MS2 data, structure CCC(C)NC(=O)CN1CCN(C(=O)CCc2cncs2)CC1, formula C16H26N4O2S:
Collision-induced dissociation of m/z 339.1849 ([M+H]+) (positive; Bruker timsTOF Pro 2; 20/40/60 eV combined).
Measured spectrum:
> 70.065[12] "C4H8N+"
> 84.069[4] "C4H8N2+"
> 98.006[34] "C4H4NS+"
> 99.092[100] "C5H11N2+"
> 112.022[10] "C5H6NS+"
> 140.017[4] "C6H6NOS+"
> 183.059[10] "C8H11N2OS+"
> 200.176[32] "C10H22N3O+"
> 209.075[13] "C10H13N2OS+"
> 238.101[84] "C11H16N3OS+"
> 240.097[6]
> 339.185[99] "C16H27N4O2S+"
CCS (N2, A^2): 179.6
